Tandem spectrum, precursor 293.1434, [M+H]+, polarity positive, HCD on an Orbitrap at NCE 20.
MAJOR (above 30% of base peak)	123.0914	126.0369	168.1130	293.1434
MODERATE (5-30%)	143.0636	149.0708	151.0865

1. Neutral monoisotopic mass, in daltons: 292.1358
2. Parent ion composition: C14H21N4OS+
3. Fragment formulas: 168.1130 C8H14N3O+; 126.0369 C6H8NS+; 123.0914 C7H11N2+
4. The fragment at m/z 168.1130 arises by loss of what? C6H7NS
5. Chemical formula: C14H20N4OS
6. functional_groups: amide; pyrazole; thiazole
7. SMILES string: Cc1csc(C(C)NC(=O)Cc2c(C)nn(C)c2C)n1
